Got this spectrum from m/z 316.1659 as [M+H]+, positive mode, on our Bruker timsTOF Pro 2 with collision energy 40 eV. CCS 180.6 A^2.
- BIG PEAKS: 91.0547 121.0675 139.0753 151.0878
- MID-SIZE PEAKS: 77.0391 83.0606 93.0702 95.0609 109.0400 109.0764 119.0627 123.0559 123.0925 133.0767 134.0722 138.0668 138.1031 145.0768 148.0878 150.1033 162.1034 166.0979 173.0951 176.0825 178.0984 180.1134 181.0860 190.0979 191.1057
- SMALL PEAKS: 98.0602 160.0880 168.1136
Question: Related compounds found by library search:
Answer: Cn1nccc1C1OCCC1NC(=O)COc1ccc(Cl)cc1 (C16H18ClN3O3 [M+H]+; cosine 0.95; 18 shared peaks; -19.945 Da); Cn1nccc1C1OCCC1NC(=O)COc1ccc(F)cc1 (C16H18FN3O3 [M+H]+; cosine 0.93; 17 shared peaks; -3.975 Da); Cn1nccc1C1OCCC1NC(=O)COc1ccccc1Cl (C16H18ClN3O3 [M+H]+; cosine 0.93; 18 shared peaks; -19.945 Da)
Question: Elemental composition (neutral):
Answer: C17H21N3O3
Question: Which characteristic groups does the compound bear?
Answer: amide; benzene ring; pyrazole
Question: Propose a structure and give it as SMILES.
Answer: Cc1ccc(OCC(=O)NC2CCOC2c2ccnn2C)cc1
Question: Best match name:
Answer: N-[(2S,3S)-2-(1-methyl-1H-pyrazol-5-yl)oxolan-3-yl]-2-(4-methylphenoxy)acetamide
